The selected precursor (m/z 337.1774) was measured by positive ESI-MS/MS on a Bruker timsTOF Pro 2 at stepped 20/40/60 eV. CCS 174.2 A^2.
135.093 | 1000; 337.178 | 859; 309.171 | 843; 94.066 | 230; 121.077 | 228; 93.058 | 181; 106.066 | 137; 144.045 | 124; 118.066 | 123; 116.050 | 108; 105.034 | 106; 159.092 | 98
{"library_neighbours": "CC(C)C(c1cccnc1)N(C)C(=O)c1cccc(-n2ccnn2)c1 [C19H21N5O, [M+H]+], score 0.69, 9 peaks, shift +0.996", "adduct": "[M+H]+", "formula": "C18H20N6O", "fragments": "144.045 C9H6NO+, 135.093 C8H11N2+, 121.077 C7H9N2+, 118.066 C8H8N+, 116.050 C8H6N+, 106.066 C7H8N+, 94.066 C6H8N+, 93.058 C6H7N+", "diagnostic_ions": "105.034 = benzoyl", "name": "N-{[6-(dimethylamino)pyridin-3-yl]methyl}-N-methyl-3-(1H-1,2,3-triazol-1-yl)benzamide", "smiles": "CN(Cc1ccc(N(C)C)nc1)C(=O)c1cccc(-n2ccnn2)c1"}
